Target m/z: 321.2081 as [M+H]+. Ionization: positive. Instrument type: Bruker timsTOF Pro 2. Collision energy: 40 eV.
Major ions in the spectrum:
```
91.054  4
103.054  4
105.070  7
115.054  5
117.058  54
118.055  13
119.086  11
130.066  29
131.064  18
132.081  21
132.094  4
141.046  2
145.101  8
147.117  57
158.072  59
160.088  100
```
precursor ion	C20H25N4+
fragments	160.088 C9H10N3+; 158.072 C9H8N3+; 147.117 C11H15+
diagnostic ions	91.054 = benzyl/tropylium
formula	C20H24N4
smiles	Cc1cc(C)c(CCNCc2c[nH]nc2-c2cccnc2)c(C)c1
